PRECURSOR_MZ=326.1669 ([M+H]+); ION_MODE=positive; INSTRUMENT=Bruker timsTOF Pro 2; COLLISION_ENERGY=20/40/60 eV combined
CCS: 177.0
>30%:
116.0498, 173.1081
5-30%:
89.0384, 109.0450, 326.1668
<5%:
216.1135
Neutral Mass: 325.1590
Diagnostic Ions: 109.0450 = fluorobenzyl
Formula: C19H20FN3O
Rdbe: 11
Smiles: CCN(CC(=O)NCc1ccc(F)cc1)Cc1ccccc1C#N
